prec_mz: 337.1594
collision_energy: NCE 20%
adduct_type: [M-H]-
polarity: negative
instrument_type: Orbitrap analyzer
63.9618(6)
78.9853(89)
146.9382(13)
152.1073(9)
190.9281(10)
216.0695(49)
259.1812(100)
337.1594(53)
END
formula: C17H26N2O3S
rdbe: 6
groups: amide; sulfonamide; benzene ring
smiles: Cc1ccc(C)c(NC(=O)CN(C2CCCCC2)S(C)(=O)=O)c1
